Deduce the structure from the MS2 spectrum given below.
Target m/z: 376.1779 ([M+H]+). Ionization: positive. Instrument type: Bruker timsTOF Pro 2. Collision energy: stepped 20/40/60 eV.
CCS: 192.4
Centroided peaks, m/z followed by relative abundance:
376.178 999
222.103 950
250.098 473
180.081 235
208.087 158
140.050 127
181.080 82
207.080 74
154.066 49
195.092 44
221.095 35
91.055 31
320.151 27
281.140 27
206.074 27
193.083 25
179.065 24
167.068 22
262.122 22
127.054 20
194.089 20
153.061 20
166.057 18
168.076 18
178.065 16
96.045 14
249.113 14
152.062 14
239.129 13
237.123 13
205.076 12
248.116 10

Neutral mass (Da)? 375.1695. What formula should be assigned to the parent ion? C21H22N5O2+. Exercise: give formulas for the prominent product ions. 250.098 C15H12N3O+; 222.103 C14H12N3+; 208.087 C13H10N3+. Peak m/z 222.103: C14H12N3+. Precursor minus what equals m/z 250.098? C6H10N2O. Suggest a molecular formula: C21H21N5O2. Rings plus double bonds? 14. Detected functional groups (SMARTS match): amide; benzene ring; pyridine; pyrazole. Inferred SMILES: Cc1cc(CN(C)C(=O)c2cc(-c3ccccc3)nc3c2c(C)nn3C)no1.
